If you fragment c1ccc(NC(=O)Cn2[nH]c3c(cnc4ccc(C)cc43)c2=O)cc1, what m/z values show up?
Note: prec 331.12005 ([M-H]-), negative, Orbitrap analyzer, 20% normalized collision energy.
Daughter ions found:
# S, 30-100%
331.11940 [C19H15N4O2-]
# M, 5-30%
210.06660 [C12H8N3O-] / 238.06149 [C13H8N3O2-]
# W, 0-5%
92.05002 [C6H6N-]
